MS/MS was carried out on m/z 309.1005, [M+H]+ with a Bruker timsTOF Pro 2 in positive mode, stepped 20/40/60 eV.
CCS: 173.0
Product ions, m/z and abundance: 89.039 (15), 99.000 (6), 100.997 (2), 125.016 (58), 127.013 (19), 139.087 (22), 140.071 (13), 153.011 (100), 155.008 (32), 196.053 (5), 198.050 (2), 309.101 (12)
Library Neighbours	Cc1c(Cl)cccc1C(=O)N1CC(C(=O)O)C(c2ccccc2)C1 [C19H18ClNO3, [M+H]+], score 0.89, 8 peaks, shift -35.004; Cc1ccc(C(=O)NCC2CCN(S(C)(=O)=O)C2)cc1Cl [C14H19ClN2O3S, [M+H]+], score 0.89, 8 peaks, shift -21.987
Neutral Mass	308.0928
Candidate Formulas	C15H17ClN2O3 (+1.5 ppm), C16H12N4O3 (+7.4 ppm), C16H20O2S2 (+8.9 ppm), C12H21ClN2O3S (-9.5 ppm); 55 CHNOPSFCl formulas within 10 ppm
Formula	C15H17ClN2O3
Smiles	Cc1cc(C(=O)NCCN2C(=O)CCCC2=O)ccc1Cl
